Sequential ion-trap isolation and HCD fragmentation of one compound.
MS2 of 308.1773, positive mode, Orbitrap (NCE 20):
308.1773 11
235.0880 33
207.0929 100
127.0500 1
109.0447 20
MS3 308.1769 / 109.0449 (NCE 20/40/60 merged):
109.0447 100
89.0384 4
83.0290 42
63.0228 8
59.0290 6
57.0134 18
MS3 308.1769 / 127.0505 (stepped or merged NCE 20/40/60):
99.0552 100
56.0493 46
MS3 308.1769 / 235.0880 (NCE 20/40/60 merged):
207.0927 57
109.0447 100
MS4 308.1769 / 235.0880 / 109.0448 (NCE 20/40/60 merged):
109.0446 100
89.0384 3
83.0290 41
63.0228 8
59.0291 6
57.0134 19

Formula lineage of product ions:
C16H23FN3O2+, minus C9H17N3O2 gives C7H6F+
C16H23FN3O2+, minus C11H16FN gives C5H7N2O2+
C16H23FN3O2+, minus C4H11N gives C12H12FN2O2+, minus C5H6N2O2 gives C7H6F+
{"adduct": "[M+H]+", "formula": "C16H22FN3O2", "smiles": "CC(C)CNC(=O)CN1CCN(Cc2ccc(F)cc2)C1=O", "name": "2-{3-[(4-FLUOROPHENYL)METHYL]-2-OXOIMIDAZOLIDIN-1-YL}-N-(2-METHYLPROPYL)ACETAMIDE"}
